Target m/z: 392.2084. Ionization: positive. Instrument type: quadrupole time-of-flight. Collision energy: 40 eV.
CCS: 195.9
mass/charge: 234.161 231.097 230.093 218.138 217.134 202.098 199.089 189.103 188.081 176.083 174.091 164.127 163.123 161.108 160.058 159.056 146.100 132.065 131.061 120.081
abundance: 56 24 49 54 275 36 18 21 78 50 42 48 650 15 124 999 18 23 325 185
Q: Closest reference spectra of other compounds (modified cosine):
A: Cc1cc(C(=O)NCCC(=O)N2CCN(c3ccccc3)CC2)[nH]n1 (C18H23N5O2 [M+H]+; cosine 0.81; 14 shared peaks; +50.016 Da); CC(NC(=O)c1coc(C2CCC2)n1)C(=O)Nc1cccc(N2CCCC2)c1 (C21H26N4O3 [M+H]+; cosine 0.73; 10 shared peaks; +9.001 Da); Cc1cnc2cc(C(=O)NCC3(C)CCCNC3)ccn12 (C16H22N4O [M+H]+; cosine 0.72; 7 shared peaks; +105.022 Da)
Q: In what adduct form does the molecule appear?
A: [M+H]+
Q: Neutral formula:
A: C22H25N5O2
Q: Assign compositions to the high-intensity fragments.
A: 163.123 C10H15N2+; 159.056 C9H7N2O+; 131.061 C8H7N2+
Q: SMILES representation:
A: O=C(Cc1ccc2cn[nH]c2c1)NCCC(=O)N1CCN(c2ccccc2)CC1
